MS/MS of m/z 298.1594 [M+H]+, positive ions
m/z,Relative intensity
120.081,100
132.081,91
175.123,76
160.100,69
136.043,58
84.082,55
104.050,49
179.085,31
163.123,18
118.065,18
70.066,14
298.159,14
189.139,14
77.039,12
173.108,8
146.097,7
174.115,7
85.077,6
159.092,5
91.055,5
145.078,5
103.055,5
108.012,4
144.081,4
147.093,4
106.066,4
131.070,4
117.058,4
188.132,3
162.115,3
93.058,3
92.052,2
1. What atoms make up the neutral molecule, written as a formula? C14H23N3O2S
2. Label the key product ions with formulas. 175.123 C11H15N2+, 163.123 C10H15N2+, 160.100 C10H12N2+, 136.043 C4H10NO2S+, 132.081 C9H10N+, 120.081 C8H10N+, 104.050 C7H6N+, 84.082 C5H10N+
3. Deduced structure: CCS(=O)(=O)NCCN1CCN(c2ccccc2)CC1
4. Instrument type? Bruker timsTOF Pro 2
5. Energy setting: 40 eV
6. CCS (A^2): 168.7
